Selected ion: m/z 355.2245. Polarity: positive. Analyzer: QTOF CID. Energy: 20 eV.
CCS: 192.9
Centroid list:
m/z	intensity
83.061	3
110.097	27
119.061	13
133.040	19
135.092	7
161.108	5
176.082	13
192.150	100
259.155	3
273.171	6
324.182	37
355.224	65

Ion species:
[M+H]+
What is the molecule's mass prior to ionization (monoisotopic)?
354.2168
State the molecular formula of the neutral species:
C19H26N6O
What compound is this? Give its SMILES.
CN(CC1CCCN(C)C1c1ccnn1C)C(=O)c1cc(C#N)cn1C
